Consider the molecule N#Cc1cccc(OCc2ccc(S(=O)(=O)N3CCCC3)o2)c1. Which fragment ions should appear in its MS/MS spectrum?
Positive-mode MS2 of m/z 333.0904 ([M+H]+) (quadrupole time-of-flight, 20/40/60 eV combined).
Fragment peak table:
| m/z | rel. int. |
|---|---|
| 70.065 | 24 |
| 80.026 | 2 |
| 108.045 | 8 |
| 115.054 | 3 |
| 150.092 | 100 |
| 198.055 | 2 |
| 215.061 | 3 |
| 333.091 | 18 |
Collision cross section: 164.7
